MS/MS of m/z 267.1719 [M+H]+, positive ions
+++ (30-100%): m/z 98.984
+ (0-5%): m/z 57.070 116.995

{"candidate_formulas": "C12H27O4P (-0.3 ppm), C13H27ClO3 (-0.9 ppm), C11H23FN2O4 (+1.6 ppm), C12H19FN6 (-3.4 ppm), C14H22F4 (-4.3 ppm); 6 CHNOPSFCl formulas within 5 ppm", "formula": "C12H27O4P", "precursor_ion": "C12H28O4P+", "class": "Organic acids and derivatives > Organic phosphoric acids and derivatives", "smiles": "CCCCOP(=O)(OCCCC)OCCCC", "name": "Tributyl phosphate", "instrument": "Orbitrap ID-X", "collision_energy": "NCE 60%"}
